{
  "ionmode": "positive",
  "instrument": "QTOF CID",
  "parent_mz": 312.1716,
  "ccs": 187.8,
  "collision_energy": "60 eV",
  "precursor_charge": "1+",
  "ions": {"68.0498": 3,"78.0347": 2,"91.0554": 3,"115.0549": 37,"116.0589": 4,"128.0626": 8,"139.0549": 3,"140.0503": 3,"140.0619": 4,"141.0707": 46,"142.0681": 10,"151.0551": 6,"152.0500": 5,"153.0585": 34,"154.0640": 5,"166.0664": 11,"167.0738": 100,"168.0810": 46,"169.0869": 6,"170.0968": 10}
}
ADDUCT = [M+H]+
CANDIDATE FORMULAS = C18H21N3O2 (+3.0 ppm), C15H25N3O2S (-7.8 ppm), C8H25N9S2 (-10.0 ppm); 26 CHNOPSFCl formulas within 10 ppm
FORMULA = C18H21N3O2
PRECURSOR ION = C18H22N3O2+
FRAGMENTS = 170.0968 C12H12N+, 167.0738 C12H9N+, 166.0664 C12H8N+, 153.0585 C11H7N+, 152.0500 C11H6N+, 151.0551 C12H7+, 139.0549 C11H7+
SMILES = c1c(C(=O)NC2CNCC2OC)cncc1-c1cccc(C)c1
